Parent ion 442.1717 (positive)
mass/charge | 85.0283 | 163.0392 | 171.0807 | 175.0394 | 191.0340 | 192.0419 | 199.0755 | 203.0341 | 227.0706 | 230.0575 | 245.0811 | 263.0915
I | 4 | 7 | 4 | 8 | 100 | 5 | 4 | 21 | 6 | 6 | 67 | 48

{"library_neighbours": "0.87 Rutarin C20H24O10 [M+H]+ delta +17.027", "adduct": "[M+NH4]+", "formula": "C20H24O10", "fragments": "263.0915 C14H15O5+, 245.0811 C14H13O4+, 203.0341 C11H7O4+, 191.0340 C10H7O4+, 175.0394 C10H7O3+", "class": "Furanocoumarins", "np_class": "Shikimates and Phenylpropanoids > Coumarins > Furocoumarins", "smiles": "OC1C(O)C(CO)OC(OC(C)(C)C2Cc3cc4ccc(=O)oc4c(O)c3O2)C1O", "name": "Isorutarin", "main_genus": "Ruta", "instrument": "Orbitrap ID-X", "collision_energy": "NCE 60"}
